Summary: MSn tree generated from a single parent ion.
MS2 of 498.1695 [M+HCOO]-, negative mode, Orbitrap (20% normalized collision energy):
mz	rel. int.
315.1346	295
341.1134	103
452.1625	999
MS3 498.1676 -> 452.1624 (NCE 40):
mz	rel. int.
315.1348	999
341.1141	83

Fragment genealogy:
C26H21FN7O3- -(CH2O2)-> C25H19FN7O-
Formula	C25H20FN7O
Name	SP-96
Smiles	c1cc(F)cc(NC(=O)Nc2cccc(Nc3ncnc4cc(-c5cnn(C)c5)ccc34)c2)c1
